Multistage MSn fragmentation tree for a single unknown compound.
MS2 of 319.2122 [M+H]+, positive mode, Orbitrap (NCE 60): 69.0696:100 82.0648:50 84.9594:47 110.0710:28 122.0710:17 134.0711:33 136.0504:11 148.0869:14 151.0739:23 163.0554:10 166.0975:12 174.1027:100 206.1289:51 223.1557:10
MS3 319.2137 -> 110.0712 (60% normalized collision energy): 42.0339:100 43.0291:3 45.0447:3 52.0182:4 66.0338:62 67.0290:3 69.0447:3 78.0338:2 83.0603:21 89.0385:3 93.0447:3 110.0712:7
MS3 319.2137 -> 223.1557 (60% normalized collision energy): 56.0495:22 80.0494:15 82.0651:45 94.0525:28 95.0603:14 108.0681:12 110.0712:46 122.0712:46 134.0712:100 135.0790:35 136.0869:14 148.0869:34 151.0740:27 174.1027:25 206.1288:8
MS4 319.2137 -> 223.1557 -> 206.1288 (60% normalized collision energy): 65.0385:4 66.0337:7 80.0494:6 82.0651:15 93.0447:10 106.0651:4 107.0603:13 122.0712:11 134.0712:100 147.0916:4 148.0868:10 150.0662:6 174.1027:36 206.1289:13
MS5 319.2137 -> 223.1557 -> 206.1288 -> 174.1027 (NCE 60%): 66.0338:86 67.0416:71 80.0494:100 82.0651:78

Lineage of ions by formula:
C17H27N4O2+ -(C12H19NO2)-> C5H8N3+
C17H27N4O2+ -(C6H8O)-> C11H19N4O+ -(H3N)-> C11H16N3O+ -(CH4O)-> C10H12N3+
Composition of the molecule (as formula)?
C17H26N4O2
Structure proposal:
COC1CC(CNC(=O)C2CCCC2)N(c2cc(C)ncn2)C1
